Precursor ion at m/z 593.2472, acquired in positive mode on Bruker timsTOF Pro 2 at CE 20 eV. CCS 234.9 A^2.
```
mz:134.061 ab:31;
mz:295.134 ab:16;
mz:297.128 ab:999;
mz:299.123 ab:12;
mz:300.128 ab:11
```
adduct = [2M+H]+
formula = C14H20N2O3S
groups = amide, sulfone, tertiary amine, benzene ring
smiles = O=S1(=O)CCC(C)N(Cc2ccc(C(N)=O)cc2)CC1
